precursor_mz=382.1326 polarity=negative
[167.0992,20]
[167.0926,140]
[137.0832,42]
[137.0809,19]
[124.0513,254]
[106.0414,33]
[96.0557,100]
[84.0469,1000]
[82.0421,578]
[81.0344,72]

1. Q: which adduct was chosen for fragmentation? [M+HCOO]-
2. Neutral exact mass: 337.1350
3. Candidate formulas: C10H18ClF2N9 (+0.7 ppm), C15H17F2N5O2 (-1.9 ppm), C10H23ClF3N5S (+8.7 ppm); 50 CHNOPSFCl formulas within 10 ppm
4. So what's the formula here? C15H17F2N5O2
5. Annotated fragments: 167.0926 C7H11N4O-; 137.0832 C6H9N4-; 124.0513 C5H6N3O-; 96.0557 C4H6N3-; 84.0469 C4H6NO-
6. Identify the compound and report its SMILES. n1ncn(C)c1C1CN(C(=O)NCc2ccc(F)c(F)c2)CCO1
7. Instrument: Bruker timsTOF Pro 2
8. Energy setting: 40 eV
9. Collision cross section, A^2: 185.2
